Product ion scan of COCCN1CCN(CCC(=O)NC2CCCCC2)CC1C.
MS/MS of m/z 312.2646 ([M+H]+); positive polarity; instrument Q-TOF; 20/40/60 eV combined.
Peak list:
m/z 312.2650, 100; 171.1499, 81; 159.1495, 4; 156.1264, 37; 128.1074, 7; 114.0918, 2; 112.0997, 43; 111.0920, 42; 100.0758, 2; 98.0965, 3; 97.0762, 6; 96.0808, 3; 84.0808, 6; 82.0651, 3; 70.0654, 8
Collision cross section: 185.8
